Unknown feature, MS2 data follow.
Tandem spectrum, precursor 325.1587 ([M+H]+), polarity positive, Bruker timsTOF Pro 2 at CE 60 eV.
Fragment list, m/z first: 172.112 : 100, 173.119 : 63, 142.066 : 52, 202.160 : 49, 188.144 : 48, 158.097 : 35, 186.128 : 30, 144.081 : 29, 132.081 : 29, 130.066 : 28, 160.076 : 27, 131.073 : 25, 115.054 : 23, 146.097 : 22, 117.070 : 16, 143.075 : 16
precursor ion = C16H25N2O3S+
formula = C16H24N2O3S
smiles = c1cc(C(C)(C)C)cc2c1CCN(C(=O)CS(=O)(=O)NC)C2
